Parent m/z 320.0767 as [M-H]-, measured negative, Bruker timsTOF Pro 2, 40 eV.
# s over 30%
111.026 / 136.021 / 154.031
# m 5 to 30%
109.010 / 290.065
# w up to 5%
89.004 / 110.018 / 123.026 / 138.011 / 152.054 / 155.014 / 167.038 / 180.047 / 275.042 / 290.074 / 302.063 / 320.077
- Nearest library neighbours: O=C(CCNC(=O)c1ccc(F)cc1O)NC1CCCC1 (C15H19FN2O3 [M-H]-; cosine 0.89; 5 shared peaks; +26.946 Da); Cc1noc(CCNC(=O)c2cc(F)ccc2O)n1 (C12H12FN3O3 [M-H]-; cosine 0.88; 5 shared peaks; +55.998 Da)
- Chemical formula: C16H16FNO3S
- In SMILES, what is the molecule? O=C(c1ccc(F)cc1O)N1CC(CO)C(c2ccsc2)C1
